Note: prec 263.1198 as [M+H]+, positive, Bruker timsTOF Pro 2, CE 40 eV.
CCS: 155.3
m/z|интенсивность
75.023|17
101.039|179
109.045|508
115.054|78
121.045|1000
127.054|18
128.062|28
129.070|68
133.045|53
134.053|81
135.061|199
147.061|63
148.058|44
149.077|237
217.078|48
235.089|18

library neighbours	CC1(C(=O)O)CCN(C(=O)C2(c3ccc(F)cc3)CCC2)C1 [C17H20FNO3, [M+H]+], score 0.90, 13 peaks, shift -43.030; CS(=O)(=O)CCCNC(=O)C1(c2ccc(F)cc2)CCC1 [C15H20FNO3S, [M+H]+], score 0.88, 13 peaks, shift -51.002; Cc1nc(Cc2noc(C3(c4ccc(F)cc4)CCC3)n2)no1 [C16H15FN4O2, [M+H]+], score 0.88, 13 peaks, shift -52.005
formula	C14H15FN2O2
groups	alcohol, benzene ring, aryl fluoride
smiles	OCCc1noc(C2(c3cccc(F)c3)CCC2)n1
